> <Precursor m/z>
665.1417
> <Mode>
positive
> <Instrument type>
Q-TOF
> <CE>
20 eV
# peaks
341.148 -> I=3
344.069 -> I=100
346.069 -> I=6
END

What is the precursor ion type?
[2M+Na]+
What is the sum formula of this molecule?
C14H15N3O4S
